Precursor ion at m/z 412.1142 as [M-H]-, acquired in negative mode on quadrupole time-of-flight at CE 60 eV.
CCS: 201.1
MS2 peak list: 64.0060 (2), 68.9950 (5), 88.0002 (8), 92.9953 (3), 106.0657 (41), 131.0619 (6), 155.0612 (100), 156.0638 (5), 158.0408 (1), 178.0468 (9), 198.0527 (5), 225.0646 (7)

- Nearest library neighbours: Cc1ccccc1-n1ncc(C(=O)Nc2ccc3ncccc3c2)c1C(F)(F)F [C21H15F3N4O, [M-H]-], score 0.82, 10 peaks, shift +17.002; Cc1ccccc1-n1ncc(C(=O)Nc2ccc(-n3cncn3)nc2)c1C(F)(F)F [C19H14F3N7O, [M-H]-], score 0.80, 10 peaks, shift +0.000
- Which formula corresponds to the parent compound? C19H14F3N7O
- What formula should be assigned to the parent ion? C19H13F3N7O-
- Any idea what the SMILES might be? Cc1cccc(-n2ncc(C(=O)Nc3ccc(-n4nccn4)nc3)c2C(F)(F)F)c1
- Known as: 1-(3-methylphenyl)-N-[6-(2H-1,2,3-triazol-2-yl)pyridin-3-yl]-5-(trifluoromethyl)-1H-pyrazole-4-carboxamide
